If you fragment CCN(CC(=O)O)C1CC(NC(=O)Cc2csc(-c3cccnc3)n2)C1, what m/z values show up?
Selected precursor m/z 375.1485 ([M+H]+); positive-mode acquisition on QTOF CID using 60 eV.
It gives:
ProductMz rel. int. annotation
  70.9964     0.118
  82.0664     0.145    C5H8N+
 105.0459     0.119
 131.0613     0.254
 148.0225     0.043
 156.1028     0.049 C8H14NO2+
 175.0333     0.825  C9H7N2S+
 203.0283     1.000 C10H7N2OS+
